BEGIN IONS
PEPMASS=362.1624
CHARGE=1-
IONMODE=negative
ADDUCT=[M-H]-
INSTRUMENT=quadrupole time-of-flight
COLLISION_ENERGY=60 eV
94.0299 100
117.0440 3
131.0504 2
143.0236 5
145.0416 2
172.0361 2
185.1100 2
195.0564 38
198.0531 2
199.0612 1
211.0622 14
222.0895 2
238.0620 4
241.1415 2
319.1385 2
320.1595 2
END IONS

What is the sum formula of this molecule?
C20H21N5O2
Tentative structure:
O=C(Nc1ccc(-c2nnc3n2CCCCCC3)cc1)c1ccc(=O)[nH]c1
